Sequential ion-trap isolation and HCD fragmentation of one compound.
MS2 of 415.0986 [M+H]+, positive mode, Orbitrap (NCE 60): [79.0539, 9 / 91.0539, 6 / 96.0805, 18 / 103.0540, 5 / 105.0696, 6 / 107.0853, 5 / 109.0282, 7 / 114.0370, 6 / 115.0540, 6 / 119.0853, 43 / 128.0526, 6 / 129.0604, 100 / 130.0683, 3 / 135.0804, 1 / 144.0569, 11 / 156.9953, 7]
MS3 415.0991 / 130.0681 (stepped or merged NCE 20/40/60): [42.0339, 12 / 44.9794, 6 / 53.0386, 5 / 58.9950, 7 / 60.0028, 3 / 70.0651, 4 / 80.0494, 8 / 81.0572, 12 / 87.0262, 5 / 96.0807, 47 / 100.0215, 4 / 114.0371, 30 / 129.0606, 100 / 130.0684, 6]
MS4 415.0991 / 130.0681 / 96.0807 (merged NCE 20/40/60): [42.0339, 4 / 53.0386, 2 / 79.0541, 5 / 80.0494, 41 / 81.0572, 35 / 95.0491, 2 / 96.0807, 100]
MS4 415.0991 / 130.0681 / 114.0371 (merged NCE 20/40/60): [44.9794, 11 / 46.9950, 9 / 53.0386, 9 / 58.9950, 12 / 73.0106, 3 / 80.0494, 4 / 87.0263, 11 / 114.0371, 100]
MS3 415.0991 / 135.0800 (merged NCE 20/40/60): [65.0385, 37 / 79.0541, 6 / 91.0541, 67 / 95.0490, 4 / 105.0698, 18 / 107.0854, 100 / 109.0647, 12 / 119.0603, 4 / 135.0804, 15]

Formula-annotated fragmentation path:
C17H23N2O6S2+, minus C11H11NO6S gives C6H12NS+, minus H2S gives C6H10N+
C17H23N2O6S2+, minus C11H11NO6S gives C6H12NS+, minus CH4 gives C5H8NS+
C17H23N2O6S2+, minus C8H12N2O5S2 gives C9H11O+
Q: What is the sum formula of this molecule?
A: C17H22N2O6S2
Q: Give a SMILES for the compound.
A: CC1(C)SCCN(S(=O)(=O)c2ccc(OCC#CCO)cc2)C1C(=O)NO
Q: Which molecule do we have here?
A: Apratastat
